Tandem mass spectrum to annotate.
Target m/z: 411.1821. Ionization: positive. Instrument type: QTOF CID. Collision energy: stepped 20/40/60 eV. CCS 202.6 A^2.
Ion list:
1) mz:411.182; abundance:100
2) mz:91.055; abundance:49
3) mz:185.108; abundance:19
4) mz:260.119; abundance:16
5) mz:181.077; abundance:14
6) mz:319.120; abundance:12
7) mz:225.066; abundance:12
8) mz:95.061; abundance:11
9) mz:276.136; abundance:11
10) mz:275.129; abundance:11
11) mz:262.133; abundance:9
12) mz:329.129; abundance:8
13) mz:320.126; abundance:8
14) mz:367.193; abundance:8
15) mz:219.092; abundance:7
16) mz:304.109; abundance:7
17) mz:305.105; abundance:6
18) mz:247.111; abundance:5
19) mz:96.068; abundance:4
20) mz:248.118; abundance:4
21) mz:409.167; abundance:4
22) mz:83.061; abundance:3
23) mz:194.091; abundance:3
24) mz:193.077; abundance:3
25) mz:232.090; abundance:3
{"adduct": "[M+H]+", "formula": "C25H22N4O2", "smiles": "Cn1cnc(C=C2CN(Cc3ccccc3)Cc3c2nc2ccccc2c3C(=O)O)c1"}
